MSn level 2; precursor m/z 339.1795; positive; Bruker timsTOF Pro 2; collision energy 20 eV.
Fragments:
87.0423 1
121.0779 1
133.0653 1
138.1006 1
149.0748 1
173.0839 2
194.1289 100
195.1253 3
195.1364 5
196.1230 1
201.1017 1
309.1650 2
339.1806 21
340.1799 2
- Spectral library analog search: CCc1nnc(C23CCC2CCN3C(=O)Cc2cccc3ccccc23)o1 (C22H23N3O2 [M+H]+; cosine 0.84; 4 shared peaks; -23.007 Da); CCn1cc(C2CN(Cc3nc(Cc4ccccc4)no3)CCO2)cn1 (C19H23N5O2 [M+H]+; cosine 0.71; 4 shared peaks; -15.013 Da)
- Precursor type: [M+Na]+
- Monoisotopic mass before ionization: 316.1899
- what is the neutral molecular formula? C17H24N4O2
- Identify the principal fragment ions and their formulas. 194.1289 C10H16N3O+
- Structure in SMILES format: Cn1cc(C2CN(Cc3noc4c3CCCC4)CC2CO)cn1
